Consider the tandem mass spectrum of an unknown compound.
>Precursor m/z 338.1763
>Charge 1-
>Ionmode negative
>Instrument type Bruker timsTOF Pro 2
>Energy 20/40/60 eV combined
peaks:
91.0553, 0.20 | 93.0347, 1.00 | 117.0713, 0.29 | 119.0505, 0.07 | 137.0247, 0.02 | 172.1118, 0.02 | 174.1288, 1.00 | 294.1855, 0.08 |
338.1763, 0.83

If [M-H]- is correct, the neutral compound is 338.1763 + 1.0073 = 339.1836 Da.
33 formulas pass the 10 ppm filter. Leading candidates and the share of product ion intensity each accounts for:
C21H25NO3 +0.4 ppm, 100%
C18H26FNO4 -3.0 ppm, 97%
C15H26N5O2P +3.4 ppm, 99%
C14H22FN7O2 +4.9 ppm, 99%
C18H29NO3S -9.5 ppm, 97%
Result: C21H25NO3 (+0.4 ppm, RDBE 10). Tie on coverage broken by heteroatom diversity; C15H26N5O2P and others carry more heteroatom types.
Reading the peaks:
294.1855 C20H24NO-, loss of carbon dioxide (CO2)
174.1288 C12H16N-, loss of C9H8O3
117.0713 C9H9-, loss of C12H15NO3
93.0347 C6H5O-, loss of C15H19NO2
91.0553 C7H7-, loss of C14H17NO3
Confirmed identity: 2-[2-(4-benzylpiperidin-1-yl)ethoxy]benzoic acid, C21H25NO3, O=C(O)c1ccccc1OCCN1CCC(Cc2ccccc2)CC1
